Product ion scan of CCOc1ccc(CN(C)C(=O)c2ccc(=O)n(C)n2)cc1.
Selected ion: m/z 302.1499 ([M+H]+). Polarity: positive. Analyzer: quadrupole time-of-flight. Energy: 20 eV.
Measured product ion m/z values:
strong (>30%): 135.081 [C9H11O+] 302.150 [C16H20N3O3+]
medium (5-30%): 107.049 [C7H7O+] 137.035 [C6H5N2O2+] 180.077 [C8H10N3O2+]
weak (<5%): 164.108 [C10H14NO+] 168.076 [C7H10N3O2+] 274.120 [C14H16N3O3+]
